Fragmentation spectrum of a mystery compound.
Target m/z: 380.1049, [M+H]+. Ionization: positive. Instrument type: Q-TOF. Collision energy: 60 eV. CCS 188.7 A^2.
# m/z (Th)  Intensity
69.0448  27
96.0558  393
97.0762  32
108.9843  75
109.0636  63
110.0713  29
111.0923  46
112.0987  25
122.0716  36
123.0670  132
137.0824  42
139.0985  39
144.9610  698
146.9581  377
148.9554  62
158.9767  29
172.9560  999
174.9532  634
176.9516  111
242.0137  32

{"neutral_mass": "379.0967", "formula": "C17H19Cl2N5O", "rdbe": "10", "smiles": "CN(Cc1nccc(N)n1)C1CCN(C(=O)c2cc(Cl)cc(Cl)c2)C1"}
